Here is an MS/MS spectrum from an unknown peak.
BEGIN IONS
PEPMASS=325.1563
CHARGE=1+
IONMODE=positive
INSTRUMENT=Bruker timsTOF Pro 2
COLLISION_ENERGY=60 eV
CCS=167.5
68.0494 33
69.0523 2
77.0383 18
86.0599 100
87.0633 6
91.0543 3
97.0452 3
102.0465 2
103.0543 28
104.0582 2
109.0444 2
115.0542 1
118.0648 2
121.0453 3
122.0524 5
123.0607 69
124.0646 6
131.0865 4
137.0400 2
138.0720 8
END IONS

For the [M+H]+ case the neutral comes to 325.1563 - 1.0073 = 324.1490 Da.
Mass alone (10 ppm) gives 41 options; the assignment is C16H21FN2O4, error +1.5 ppm, RDBE 7.
Given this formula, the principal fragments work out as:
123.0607 C8H8F+, loss of C8H14N2O4
103.0543 C8H7+, loss of C8H15FN2O4
86.0599 C4H8NO+, loss of C12H14FNO3
77.0383 C6H5+, loss of C10H17FN2O4; phenyl
68.0494 C4H6N+, loss of C12H16FNO4
Fragment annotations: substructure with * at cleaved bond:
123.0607 *Cc1ccc(F)c(C*)c1
86.0599 *C1CC(O)CN1*
So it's COCc1cc(CNC(=O)C2CC(O)CN2C(C)=O)ccc1F, which fits C16H21FN2O4.
